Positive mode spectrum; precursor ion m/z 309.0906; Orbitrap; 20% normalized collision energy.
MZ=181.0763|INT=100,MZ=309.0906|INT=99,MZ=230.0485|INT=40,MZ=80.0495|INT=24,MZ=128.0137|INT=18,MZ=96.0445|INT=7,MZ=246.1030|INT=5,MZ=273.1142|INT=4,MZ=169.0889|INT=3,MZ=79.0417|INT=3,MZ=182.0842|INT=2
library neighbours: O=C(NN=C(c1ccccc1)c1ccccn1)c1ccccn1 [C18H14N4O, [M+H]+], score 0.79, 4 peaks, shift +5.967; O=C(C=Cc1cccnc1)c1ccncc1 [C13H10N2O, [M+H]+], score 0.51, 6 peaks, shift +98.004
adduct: [M+H]+
neutral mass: 308.0829
candidate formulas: C14H13F5O2 (-0.8 ppm), C17H13ClN4 (+1.5 ppm), C9H19F3N2O2S2 (-2.2 ppm), C15H9FN6O (+3.7 ppm); 34 CHNOPSFCl formulas within 5 ppm
formula: C17H13ClN4
fragments: 273.1142 C17H13N4+; 230.0485 C12H9ClN3+; 181.0763 C12H9N2+; 128.0137 C5H5ClN2+; 80.0495 C5H6N+
neutral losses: ClH (hydrogen chloride) to 273.1142
smiles: Clc1ccc(NN=C(c2ccccc2)c2ccccn2)nc1
name: JIB 04
